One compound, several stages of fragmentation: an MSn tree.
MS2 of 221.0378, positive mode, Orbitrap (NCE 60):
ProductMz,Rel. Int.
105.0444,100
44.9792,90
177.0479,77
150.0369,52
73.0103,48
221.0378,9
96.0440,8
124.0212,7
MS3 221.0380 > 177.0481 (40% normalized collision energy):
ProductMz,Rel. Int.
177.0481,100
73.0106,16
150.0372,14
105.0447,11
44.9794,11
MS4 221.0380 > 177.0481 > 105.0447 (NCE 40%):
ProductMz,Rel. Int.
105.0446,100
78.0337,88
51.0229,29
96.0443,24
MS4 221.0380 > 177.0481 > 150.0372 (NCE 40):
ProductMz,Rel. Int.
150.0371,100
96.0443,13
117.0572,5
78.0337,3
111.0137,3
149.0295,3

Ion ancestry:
C10H9N2O2S+ -(CO2)-> C9H9N2S+ -(CHN)-> C8H8NS+
Adduct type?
[M+H]+
Composition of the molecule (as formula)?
C10H8N2O2S
Annotated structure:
Cc1nc(-c2cccnc2)sc1C(=O)O
